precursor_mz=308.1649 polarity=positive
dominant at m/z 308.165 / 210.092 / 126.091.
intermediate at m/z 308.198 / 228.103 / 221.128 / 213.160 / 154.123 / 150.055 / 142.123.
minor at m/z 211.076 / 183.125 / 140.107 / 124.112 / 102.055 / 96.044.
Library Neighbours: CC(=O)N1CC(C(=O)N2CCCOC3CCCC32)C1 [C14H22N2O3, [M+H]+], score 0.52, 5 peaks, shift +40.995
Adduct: [M+H]+
Formula: C17H22FNO3
Instrument: Orbitrap ID-X
Collision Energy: NCE 20%
